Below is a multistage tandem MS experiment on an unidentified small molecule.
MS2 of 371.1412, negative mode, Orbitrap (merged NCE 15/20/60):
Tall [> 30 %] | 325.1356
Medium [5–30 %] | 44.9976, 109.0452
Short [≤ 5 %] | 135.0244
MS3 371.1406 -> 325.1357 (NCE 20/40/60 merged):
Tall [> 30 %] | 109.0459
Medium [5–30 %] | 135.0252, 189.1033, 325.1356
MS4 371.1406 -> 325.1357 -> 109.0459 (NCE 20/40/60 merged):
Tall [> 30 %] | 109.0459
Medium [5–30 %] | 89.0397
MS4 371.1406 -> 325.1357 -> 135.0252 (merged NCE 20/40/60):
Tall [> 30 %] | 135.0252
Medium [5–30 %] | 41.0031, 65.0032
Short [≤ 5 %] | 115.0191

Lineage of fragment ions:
C20H20FN2O4- -(CH2O2)-> C19H18FN2O2- -(C12H12N2O2)-> C7H6F-
C20H20FN2O4- -(CH2O2)-> C19H18FN2O2- -(C11H14N2O)-> C8H4FO-
Precursor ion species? [M+HCOO]-. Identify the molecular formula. C19H19FN2O2. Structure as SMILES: Cc1ccc(NC(=O)Cc2ccc(F)cc2)cc1N1CCCC1=O.
